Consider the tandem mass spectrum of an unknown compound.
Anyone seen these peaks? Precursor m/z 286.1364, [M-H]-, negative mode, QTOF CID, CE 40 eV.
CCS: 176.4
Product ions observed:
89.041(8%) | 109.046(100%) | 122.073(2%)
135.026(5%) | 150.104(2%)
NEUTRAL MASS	287.1434
FORMULA	C16H18FN3O
RDBE	9
SMILES	Cn1nc(C2CCC2)cc1NC(=O)Cc1cccc(F)c1
